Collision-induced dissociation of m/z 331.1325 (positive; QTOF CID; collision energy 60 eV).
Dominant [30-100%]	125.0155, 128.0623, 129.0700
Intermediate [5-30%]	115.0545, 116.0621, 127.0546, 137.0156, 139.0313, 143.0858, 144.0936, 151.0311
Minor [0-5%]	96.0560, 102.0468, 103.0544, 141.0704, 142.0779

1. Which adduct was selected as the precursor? [M+H]+
2. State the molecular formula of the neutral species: C17H19ClN4O
3. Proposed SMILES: CC1CC(C(=O)NCc2nccc(N)n2)(c2cccc(Cl)c2)C1
4. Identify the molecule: N-[(4-aminopyrimidin-2-yl)methyl]-1-(3-chlorophenyl)-3-methylcyclobutane-1-carboxamide
